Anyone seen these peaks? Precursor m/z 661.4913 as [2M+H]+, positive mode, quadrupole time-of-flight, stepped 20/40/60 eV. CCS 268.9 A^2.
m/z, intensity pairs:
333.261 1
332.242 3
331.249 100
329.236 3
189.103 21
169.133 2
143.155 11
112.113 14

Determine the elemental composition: C19H30N4O. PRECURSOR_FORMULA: C38H61N8O2+. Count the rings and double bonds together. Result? 7. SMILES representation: CNCCC1CCN(C(=O)NCC2Cc3ccccc3CN2)CC1.
